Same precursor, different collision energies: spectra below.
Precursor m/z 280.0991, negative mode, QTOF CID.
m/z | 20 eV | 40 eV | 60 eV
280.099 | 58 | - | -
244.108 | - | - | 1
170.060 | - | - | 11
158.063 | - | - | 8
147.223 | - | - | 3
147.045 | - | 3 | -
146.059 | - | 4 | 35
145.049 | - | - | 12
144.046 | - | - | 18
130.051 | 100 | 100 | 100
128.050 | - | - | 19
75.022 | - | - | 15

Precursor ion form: [M-H]-
Determine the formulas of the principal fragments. 170.060 C11H8NO-, 130.051 C5H8NO3-, 128.050 C9H6N-, 75.022 C6H3-
What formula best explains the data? C14H16FNO4
Structural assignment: O=C(O)C1CN(C(=O)CCc2ccccc2F)CCO1
